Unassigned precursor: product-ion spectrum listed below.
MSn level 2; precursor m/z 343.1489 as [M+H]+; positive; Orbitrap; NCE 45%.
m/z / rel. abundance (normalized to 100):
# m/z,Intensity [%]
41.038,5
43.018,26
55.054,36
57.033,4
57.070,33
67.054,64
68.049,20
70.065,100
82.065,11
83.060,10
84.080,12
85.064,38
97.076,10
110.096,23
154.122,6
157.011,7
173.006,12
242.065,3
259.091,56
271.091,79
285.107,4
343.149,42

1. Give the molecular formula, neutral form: C16H23FN2O3S
2. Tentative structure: Cc1cc(F)ccc1S(=O)(=O)NC1CCN(C2CCOCC2)C1
